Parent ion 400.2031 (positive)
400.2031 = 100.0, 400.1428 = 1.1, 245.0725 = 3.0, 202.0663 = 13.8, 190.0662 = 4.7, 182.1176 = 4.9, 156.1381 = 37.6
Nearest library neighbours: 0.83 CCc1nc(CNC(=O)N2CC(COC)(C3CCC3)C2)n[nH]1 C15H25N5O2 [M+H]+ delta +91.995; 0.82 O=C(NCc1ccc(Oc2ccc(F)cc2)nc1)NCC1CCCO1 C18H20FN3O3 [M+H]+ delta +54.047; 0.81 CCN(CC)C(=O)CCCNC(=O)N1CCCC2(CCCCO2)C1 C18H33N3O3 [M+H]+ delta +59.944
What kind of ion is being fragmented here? [M+H]+
Molecular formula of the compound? C22H26FN3O3
What's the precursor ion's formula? C22H27FN3O3+
Determine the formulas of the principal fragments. 245.0725 C13H10FN2O2+, 202.0663 C12H9FNO+, 190.0662 C11H9FNO+, 182.1176 C10H16NO2+, 156.1381 C9H18NO+
Putative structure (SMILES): O=C(NCc1ccc(Oc2cccnc2)c(F)c1)N1CCC(C2CCOCC2)C1
Instrument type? Orbitrap ID-X
CE: NCE 20
